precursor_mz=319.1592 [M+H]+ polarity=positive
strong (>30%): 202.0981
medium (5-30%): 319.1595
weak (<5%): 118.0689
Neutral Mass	318.1514
Candidate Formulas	C16H22N4OS (+1.5 ppm), C13H20F6N2 (-3.6 ppm), C14H27N2O2PS (-3.7 ppm); 33 CHNOPSFCl formulas within 10 ppm
Formula	C16H22N4OS
Precursor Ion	C16H23N4OS+
Smiles	O=C(NCCCc1nc2ccccc2[nH]1)N1CCCSCC1
Instrument	Bruker timsTOF Pro 2
Collision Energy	20 eV
Ccs	178.1
